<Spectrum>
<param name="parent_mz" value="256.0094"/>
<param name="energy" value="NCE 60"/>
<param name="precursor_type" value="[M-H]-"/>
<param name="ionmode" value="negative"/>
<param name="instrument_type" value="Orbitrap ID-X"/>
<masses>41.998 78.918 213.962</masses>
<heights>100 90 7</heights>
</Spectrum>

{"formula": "C9H12BrN3O", "fragments": "213.962 C6H5BrN3O-, 78.918 Br-, 41.998 CNO-", "groups": "amide; pyrazole; aryl bromide", "smiles": "Cc1[nH]nc(C(=O)N2CC(C)C2)c1Br"}
